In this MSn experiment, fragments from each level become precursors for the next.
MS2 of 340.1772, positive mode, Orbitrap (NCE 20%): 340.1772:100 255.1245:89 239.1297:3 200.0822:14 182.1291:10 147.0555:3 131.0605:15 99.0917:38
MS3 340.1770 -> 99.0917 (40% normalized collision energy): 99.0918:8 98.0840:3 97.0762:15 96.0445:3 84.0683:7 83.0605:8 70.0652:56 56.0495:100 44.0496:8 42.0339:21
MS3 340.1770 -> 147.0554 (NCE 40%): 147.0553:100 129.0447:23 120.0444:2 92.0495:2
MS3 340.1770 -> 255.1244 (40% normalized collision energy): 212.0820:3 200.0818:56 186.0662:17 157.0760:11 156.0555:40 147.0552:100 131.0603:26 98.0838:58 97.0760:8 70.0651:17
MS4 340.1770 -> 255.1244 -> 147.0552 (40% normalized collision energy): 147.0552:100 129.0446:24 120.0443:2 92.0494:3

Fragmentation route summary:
C18H22N5O2+ -(C13H11N3O2)-> C5H11N2+
C18H22N5O2+ -(C4H7NO)-> C14H15N4O+
Q: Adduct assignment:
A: [M+H]+
Q: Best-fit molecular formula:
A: C18H21N5O2
Q: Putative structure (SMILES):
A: C=CCNC(=O)CN1CCN(C(=O)c2nccc3cccnc23)CC1
